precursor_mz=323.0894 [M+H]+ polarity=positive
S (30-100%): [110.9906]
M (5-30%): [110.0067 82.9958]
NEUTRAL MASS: 322.0810
FORMULA: C15H18N2O2S2
FRAGMENTS: 110.9906 C5H3OS+, 110.0067 C5H4NS+, 82.9958 C4H3S+
GROUPS: amide; thiophene
SMILES: CC(C)C(CNC(=O)c1cccs1)NC(=O)c1cccs1
NAME: N-{3-methyl-1-[(thiophen-2-yl)formamido]butan-2-yl}thiophene-2-carboxamide
INSTRUMENT: Bruker timsTOF Pro 2
COLLISION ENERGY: 60 eV
CCS: 175.4
